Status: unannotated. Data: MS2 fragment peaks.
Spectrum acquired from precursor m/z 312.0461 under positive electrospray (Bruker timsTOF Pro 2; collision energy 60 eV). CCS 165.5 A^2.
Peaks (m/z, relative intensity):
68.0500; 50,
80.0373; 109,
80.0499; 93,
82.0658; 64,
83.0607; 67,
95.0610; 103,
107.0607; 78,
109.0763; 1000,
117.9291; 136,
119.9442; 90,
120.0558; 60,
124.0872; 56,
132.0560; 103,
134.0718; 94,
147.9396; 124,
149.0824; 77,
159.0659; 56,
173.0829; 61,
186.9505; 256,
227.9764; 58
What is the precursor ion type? [M+H]+
Give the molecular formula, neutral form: C11H14BrN5O
What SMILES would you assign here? COc1nc(Nc2c(C)nn(C)c2C)ncc1Br
